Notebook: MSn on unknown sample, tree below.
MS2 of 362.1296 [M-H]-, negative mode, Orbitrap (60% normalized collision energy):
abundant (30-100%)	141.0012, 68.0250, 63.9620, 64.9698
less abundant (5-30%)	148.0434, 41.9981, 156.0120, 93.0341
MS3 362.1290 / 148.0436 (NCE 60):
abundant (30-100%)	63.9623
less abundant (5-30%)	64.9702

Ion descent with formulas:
C16H20N5O3S-, minus C11H10N4O gives C5H10NO2S-
formula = C16H21N5O3S
smiles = O=C(NCCn1cncn1)c1ccccc1S(=O)(=O)N1CCCCC1
